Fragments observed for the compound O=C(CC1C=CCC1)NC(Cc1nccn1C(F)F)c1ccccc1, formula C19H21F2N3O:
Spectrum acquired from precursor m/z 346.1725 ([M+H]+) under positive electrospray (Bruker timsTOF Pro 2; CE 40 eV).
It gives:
# ABUNDANT (above 30% of base peak)
221.089 [C12H11F2N2+] 133.058 [C5H7F2N2+] 106.066 [C7H8N+]
# LESS ABUNDANT (5-30%)
171.092 [C11H11N2+]
# LOW ABUNDANCE (below 5%)
169.076 [C11H9N2+] 83.061 [C4H7N2+] 79.055 [C6H7+] 67.055 [C5H7+]
CCS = 182.1
